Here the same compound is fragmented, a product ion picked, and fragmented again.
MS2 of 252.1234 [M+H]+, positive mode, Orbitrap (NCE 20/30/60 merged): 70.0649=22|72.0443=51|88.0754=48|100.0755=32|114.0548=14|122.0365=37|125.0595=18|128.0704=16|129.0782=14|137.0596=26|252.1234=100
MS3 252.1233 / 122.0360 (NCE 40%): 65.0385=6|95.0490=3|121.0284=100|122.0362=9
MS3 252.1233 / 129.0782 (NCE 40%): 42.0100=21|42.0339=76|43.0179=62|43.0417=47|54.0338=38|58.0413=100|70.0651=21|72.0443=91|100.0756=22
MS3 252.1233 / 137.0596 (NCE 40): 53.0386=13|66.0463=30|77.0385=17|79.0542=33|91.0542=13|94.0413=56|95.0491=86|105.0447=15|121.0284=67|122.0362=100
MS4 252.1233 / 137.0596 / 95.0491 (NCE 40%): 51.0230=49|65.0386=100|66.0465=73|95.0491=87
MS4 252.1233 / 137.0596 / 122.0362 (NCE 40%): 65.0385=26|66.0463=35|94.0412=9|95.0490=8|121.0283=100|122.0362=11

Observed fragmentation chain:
C13H18NO4+, minus C6H12NO2 gives C7H6O2+
C13H18NO4+, minus C7H7O2 gives C6H11NO2+
C13H18NO4+, minus C5H9NO2 gives C8H9O2+, minus C2H2O gives C6H7O+
C13H18NO4+, minus C5H9NO2 gives C8H9O2+, minus CH3 gives C7H6O2+
FORMULA	C13H17NO4
SMILES	C1(C)(O)CN(C(=O)COc2ccccc2OC)C1
